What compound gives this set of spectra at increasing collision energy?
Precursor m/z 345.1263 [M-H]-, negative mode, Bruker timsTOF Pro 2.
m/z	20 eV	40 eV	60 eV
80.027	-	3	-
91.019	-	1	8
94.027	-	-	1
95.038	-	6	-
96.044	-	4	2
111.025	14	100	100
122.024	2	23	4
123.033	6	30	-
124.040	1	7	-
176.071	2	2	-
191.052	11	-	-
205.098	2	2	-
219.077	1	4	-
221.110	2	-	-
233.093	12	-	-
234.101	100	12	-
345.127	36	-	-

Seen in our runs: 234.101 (C12H14N2O3-) tops the low-energy scan, 111.025 (C6H4FO-) tops the high-energy scan.
Q: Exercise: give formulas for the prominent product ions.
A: 234.101 C12H14N2O3-; 233.093 C12H13N2O3-; 191.052 C11H8FO2-; 123.033 C6H5NO2-; 122.024 C6H4NO2-; 111.025 C6H4FO-
Q: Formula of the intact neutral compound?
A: C18H19FN2O4
Q: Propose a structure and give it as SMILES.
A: CN1CC(NC(=O)c2ccc(COc3ccc(F)cc3)o2)CCC1=O
